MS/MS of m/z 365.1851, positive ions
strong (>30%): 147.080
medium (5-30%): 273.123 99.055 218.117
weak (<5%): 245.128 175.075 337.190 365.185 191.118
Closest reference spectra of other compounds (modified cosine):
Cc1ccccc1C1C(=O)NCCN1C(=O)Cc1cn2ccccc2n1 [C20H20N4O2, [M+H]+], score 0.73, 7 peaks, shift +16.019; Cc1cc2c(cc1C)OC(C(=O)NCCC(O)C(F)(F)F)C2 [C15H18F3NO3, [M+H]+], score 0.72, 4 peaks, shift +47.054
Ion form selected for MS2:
[M+H]+
Top-ranked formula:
C22H24N2O3
Key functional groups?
amide; lactam; methoxy; benzene ring; piperazine
Which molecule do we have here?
4-(6-methoxy-2,3-dihydro-1H-indene-1-carbonyl)-3-(2-methylphenyl)piperazin-2-one
Deduced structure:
COc1ccc2c(c1)C(C(=O)N1CCNC(=O)C1c1ccccc1C)CC2
MS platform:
Orbitrap ID-X
Energy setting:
NCE 20
